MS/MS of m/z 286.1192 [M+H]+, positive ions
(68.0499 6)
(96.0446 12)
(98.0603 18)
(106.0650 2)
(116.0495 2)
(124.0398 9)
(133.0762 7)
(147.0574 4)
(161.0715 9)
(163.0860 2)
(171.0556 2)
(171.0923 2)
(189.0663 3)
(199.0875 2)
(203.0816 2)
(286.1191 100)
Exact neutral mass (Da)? 285.1113. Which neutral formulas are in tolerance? C15H15N3O3 (+2.0 ppm), C9H17F2N3O5 (-6.0 ppm), C11H21ClFNO4 (-8.4 ppm), C10H21F2N3S2 (-9.0 ppm); 29 CHNOPSFCl formulas within 10 ppm. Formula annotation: C15H15N3O3. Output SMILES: o1c(C)nc(C)c1C(=O)Nc1ccc2c(c1)CCC(=O)N2. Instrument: Bruker timsTOF Pro 2. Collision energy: 20/40/60 eV combined. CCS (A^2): 178.2.
